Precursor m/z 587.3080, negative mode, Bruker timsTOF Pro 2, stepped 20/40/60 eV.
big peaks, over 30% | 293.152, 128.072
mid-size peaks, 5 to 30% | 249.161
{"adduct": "[2M-H]-", "formula": "C15H22N2O4", "smiles": "Cc1noc(C)c1C(C)CC(=O)N1CCCC(C(=O)O)C1", "name": "1-[3-(3,5-dimethyl-1,2-oxazol-4-yl)butanoyl]piperidine-3-carboxylic acid"}
